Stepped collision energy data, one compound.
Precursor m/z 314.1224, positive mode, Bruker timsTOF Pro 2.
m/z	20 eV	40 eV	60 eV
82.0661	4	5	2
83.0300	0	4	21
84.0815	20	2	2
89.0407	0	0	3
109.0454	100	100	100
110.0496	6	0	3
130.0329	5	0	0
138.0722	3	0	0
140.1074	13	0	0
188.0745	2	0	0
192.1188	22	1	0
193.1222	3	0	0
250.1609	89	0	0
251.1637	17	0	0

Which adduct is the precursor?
[M+H]+
Which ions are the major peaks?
140.1074 C8H14NO+; 109.0454 C7H6F+; 84.0815 C5H10N+
Provide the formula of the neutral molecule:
C15H20FNO3S
Q: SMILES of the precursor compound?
O=S(=O)(Cc1cccc(F)c1)N1CCC(OCC=C)CC1
